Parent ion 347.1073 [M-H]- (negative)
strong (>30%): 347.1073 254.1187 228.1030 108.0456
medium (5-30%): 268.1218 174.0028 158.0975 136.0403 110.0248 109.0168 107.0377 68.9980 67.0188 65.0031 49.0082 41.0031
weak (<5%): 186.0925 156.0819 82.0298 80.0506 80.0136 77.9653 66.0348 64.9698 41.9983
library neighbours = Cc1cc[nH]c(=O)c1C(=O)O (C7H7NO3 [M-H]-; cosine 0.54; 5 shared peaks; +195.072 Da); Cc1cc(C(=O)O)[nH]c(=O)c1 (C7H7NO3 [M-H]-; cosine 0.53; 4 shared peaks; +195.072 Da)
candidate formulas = C17H20N2O4S (+0.6 ppm), C20H17ClN4 (+1.2 ppm), C10H15ClF2N10 (+2.3 ppm); 50 CHNOPSFCl formulas within 5 ppm
formula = C17H20N2O4S
precursor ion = C17H19N2O4S-
fragments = 254.1187 C16H16NO2-, 228.1030 C14H14NO2-, 136.0403 C7H6NO2-, 108.0456 C6H6NO-, 107.0377 C6H5NO-, 67.0188 C4H3O-, 65.0031 C4HO-, 49.0082 C4H-
smiles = CNS(=O)(=O)c1cc(C(=O)N2CCC(c3ccccc3C)C2)co1
instrument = Orbitrap ID-X, MSn scans merged into one pseudo-MS2
collision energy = stepped or merged NCE 20/30/40/45/60
